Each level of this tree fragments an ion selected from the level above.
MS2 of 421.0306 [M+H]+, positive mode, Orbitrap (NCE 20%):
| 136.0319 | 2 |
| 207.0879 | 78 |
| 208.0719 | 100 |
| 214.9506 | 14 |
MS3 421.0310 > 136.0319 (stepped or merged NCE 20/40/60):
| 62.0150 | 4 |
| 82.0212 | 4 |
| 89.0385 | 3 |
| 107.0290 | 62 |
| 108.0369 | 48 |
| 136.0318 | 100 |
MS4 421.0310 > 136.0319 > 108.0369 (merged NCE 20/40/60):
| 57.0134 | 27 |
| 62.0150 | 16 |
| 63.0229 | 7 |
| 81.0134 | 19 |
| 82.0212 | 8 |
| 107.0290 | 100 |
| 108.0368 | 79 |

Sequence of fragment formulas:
C17H15BrFN4O3+ -(C9H10BrN4O2)-> C8H5FO+ -(CO)-> C7H5F+
formula: C17H14BrFN4O3
smiles: Cc1oc(-c2cnn(C)c2)nc1C(=O)NC1COc2cc(F)c(Br)cc21
